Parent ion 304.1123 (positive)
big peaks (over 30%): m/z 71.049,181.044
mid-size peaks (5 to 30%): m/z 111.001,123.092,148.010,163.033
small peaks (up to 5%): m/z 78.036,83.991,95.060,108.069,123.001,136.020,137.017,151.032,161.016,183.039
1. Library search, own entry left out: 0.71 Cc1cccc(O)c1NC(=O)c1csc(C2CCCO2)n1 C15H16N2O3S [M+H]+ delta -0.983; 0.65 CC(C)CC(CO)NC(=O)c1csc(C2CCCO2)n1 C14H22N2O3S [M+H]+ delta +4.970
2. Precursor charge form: [M+H]+
3. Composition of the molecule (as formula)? C15H17N3O2S
4. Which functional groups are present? amide, pyridine, thiazole
5. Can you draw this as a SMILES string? CCN(C(=O)c1csc(C2CCCO2)n1)c1ccncc1
6. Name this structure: N-ethyl-2-(oxolan-2-yl)-N-(pyridin-4-yl)-1,3-thiazole-4-carboxamide
7. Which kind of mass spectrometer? Bruker timsTOF Pro 2
8. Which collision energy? 60 eV
9. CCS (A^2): 173.5
